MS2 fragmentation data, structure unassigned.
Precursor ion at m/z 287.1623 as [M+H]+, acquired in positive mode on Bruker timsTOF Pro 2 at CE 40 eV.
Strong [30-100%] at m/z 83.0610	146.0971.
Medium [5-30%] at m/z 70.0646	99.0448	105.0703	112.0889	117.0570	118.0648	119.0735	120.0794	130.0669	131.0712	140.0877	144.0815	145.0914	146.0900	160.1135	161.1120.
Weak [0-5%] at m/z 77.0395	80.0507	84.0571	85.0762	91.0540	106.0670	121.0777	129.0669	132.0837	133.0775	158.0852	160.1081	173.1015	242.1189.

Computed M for [M+H]+: 287.1623 - 1.0073 = 286.1550
Accurate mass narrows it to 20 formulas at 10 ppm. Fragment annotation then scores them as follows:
C11H19FN6O2 -1.1 ppm, 89%
C14H18N6O +2.8 ppm, 88%
C11H22N6OS -8.9 ppm, 84%
Rather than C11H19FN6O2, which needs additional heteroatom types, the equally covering C14H18N6O is selected (+2.8 ppm, RDBE 9).
Interpreting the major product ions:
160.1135 C11H14N+, loss of C3H5N5O
146.0971 C10H12N+, loss of C4H7N5O
144.0815 C10H10N+, loss of C4H9N5O
130.0669 C9H8N+, loss of C5H11N5O
119.0735 C8H9N+, loss of C6H10N5O
118.0648 C8H8N+, loss of C6H11N5O
83.0610 C4H7N2+, loss of C10H12N4O
Taken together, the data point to c12ccccc1CCN2C(C)CNC(=O)Cn1cnnn1 (C14H18N6O).
